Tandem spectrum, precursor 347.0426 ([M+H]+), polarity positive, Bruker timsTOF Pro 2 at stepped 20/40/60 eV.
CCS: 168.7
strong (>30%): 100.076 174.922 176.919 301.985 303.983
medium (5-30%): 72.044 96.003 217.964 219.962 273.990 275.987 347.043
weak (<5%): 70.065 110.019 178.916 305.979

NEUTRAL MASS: 346.0351
FORMULA: C13H19BrN2O2S
GROUPS: amide, tertiary amine, thiophene, aryl bromide
SMILES: CN(C)C(C(=O)N1CCCOCC1)c1cc(Br)cs1
